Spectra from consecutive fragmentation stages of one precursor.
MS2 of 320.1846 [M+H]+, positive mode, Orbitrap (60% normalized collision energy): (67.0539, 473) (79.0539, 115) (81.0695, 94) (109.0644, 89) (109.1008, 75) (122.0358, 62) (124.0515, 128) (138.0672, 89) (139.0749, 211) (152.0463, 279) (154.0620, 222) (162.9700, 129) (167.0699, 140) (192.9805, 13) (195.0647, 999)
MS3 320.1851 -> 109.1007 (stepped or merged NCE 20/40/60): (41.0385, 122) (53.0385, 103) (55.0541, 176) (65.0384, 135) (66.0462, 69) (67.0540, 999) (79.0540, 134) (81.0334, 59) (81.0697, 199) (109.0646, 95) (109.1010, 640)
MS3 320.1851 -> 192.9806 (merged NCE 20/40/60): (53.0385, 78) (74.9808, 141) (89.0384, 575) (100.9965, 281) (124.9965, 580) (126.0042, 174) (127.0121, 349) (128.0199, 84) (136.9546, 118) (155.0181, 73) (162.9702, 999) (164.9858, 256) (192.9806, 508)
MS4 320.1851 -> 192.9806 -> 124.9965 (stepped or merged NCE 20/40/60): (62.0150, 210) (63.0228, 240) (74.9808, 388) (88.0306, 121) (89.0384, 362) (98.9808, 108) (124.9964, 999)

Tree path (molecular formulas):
C18H26NO4+ -(C10H13NO4)-> C8H13+
1. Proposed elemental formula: C18H25NO4
2. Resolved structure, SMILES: COc1cc(C(=O)NCCC2=CCCCC2)cc(OC)c1OC
3. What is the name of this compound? N-[2-(1-cyclohexen-1-yl)ethyl]-3,4,5-trimethoxybenzamide
